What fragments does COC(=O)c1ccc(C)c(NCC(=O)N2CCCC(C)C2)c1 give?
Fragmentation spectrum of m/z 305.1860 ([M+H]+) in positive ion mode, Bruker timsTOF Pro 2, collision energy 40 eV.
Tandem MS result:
# Peak m/z	RelativeIntensity
91.0546	0.029
98.0968	0.061
100.1124	0.139
118.0658	0.070
121.0654	0.020
126.0918	0.038
146.0606	0.064
148.0761	0.052
149.0603	0.022
178.0869	1.000
245.1654	0.039
273.1587	0.027
